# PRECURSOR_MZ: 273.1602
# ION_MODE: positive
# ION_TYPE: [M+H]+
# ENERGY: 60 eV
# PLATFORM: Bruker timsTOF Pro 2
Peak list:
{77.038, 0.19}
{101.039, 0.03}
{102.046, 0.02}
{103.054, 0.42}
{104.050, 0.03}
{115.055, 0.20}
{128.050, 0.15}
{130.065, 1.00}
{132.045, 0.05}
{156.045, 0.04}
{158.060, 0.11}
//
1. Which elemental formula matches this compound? C16H20N2O2
2. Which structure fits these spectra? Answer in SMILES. C1COC(C(C)NCc2cc3ccccc3nc2O)C1
3. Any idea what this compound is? 3-({[1-(oxolan-2-yl)ethyl]amino}methyl)quinolin-2-ol
